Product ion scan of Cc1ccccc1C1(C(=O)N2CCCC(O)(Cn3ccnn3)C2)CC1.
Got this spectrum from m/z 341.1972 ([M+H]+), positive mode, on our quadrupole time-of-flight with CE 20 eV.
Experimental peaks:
91.055|2 C7H7+
96.081|7 C6H10N+
131.086|100 C10H11+
159.081|30 C11H11O+
165.114|18 C8H13N4+
242.155|6 C16H20NO+
254.155|3 C17H20NO+
272.165|2 C17H22NO2+
313.192|2
341.198|39 C19H25N4O2+
CCS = 177.8
